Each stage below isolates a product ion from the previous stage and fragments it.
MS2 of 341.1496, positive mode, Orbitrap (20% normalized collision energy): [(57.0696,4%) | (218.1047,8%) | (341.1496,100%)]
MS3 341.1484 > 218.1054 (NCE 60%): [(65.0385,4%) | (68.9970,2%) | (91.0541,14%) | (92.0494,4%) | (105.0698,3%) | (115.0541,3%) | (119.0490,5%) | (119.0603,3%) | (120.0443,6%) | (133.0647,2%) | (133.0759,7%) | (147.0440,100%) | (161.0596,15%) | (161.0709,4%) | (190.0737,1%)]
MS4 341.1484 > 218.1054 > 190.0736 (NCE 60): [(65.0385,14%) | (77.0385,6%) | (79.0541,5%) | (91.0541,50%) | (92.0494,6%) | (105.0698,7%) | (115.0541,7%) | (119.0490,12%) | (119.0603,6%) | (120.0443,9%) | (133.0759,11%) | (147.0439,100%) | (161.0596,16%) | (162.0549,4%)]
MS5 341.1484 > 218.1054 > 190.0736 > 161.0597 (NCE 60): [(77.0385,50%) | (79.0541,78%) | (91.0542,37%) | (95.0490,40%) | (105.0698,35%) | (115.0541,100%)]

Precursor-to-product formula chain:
C19H21N2O4+ -(C7H7O2)-> C12H14N2O2+ -(C2H4)-> C10H10N2O2+ -(HN2)-> C10H9O2+
Which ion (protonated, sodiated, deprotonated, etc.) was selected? [M+H]+. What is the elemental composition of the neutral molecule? C19H20N2O4. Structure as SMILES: CCOc1ccc(-c2n[nH]c(C)c2Oc2cccc(OC)c2)c(O)c1.
